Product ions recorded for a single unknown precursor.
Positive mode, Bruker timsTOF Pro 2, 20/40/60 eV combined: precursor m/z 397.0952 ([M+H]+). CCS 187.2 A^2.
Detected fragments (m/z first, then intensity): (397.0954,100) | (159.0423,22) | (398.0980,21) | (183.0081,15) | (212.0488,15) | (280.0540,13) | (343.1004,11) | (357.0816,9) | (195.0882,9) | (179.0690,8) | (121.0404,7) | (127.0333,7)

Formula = C17H15F3N4O2S
Smiles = Cn1c(N)c(-c2csc(Cc3cccc(C(F)(F)F)c3)n2)c(=O)n(C)c1=O
